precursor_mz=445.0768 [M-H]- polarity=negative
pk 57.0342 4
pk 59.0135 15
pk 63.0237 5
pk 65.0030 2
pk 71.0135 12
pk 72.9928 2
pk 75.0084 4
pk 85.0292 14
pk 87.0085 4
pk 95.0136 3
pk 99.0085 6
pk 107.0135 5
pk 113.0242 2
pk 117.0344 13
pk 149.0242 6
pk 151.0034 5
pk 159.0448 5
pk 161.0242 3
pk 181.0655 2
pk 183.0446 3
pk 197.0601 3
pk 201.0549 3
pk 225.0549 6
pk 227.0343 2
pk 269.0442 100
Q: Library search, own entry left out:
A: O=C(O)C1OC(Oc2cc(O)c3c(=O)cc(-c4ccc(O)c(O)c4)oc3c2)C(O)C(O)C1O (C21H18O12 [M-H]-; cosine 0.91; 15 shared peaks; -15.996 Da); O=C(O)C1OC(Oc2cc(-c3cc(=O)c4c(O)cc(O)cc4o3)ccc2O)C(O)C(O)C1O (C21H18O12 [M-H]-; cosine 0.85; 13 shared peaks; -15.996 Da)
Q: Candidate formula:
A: C21H18O11
Q: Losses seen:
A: C6H8O6 (an anhydro-hexuronic acid) to 269.0442
Q: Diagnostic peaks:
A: 151.0034 = flavonoid A-ring RDA ion (1,3A-); 59.0135 = acetate or sugar cross-ring ion
Q: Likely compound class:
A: Phenylpropanoids and polyketides > Flavonoids > Flavonoid glycosides
Q: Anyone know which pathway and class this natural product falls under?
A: Shikimates and Phenylpropanoids / Flavonoids
Q: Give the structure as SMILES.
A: O=C(O)C1OC(Oc2cc(O)c3c(=O)cc(-c4ccc(O)cc4)oc3c2)C(O)C(O)C1O
Q: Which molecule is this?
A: apigenin-7-O-glucuronide
Q: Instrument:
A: Orbitrap ID-X
Q: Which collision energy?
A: NCE 60%
